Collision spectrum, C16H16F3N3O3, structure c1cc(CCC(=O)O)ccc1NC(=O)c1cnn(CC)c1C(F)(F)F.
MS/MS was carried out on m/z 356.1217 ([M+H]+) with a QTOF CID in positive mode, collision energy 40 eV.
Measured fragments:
| m/z | rel. int. | ion |
|---|---|---|
| 77.0382 | 4 | C6H5+ |
| 103.0545 | 12 | C8H7+ |
| 107.0496 | 20 |  |
| 131.0494 | 3 | C9H7O+ |
| 148.0512 | 5 |  |
| 163.0119 | 19 | C5H2F3N2O+ |
| 191.0432 | 100 | C7H6F3N2O+ |
| 201.0513 | 4 |  |
| 208.0504 | 3 | C12H6N3O+ |
| 228.0573 | 10 |  |
| 229.0647 | 13 |  |
| 242.0731 | 4 |  |
| 256.0884 | 46 | C14H11FN3O+ |
| 257.0946 | 30 | C14H13N2O3+ |
| 270.1037 | 6 | C15H13FN3O+ |
| 276.0944 | 34 | C14H12F2N3O+ |
| 288.0779 | 52 | C14H11FN3O3+ |
| 296.1004 | 5 | C14H13F3N3O+ |
| 298.0989 | 6 | C16H13FN3O2+ |
| 316.1096 | 79 | C16H15FN3O3+ |
Collision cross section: 182.6
